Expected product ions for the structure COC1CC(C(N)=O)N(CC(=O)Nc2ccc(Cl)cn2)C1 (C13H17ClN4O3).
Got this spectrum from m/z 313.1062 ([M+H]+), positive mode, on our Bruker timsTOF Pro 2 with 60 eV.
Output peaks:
• [141.023, 1000] (C6H6ClN2+)
• [169.017, 514] (C7H6ClN2O+)
• [111.996, 498] (C5H3ClN+)
• [80.050, 399] (C5H6N+)
• [100.077, 398] (C5H10NO+)
• [108.046, 202] (C6H6NO+)
• [112.076, 134] (C6H10NO+)
• [114.011, 114] (C5H5ClN+)
Ion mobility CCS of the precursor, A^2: 167.9
